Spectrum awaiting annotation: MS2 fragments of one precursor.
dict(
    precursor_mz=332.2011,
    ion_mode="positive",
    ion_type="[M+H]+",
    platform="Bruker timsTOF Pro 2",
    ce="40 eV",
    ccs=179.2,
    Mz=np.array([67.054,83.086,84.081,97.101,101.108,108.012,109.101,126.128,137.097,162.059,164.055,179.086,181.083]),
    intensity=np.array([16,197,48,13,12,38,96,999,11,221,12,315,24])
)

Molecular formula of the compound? C15H29N3O3S. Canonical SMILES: CS(=O)(=O)N1CCC(CNC(=O)C(N)CC2CCCCC2)C1.
